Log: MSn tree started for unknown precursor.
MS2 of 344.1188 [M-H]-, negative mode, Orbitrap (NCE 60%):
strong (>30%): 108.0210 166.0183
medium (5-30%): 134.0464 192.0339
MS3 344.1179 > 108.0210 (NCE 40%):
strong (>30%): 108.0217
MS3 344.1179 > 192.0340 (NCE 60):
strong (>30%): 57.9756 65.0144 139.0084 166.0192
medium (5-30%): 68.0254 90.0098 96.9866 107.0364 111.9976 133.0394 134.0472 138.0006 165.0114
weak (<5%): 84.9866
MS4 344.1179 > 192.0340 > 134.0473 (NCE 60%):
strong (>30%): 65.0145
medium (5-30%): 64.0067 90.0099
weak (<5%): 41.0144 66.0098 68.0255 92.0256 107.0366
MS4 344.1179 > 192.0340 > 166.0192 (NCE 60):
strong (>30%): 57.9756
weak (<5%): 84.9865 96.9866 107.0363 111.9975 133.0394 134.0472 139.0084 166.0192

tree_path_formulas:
C16H18N5O2S- -(C9H12O2)-> C7H6N5S- -(C2H2S)-> C5H4N5-
C16H18N5O2S- -(C9H12O2)-> C7H6N5S- -(C2H2)-> C5H4N5S-
{"formula": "C16H19N5O2S", "smiles": "CCCOc1ccc(OCCSc2nc3ncnc(N)c3[nH]2)cc1"}
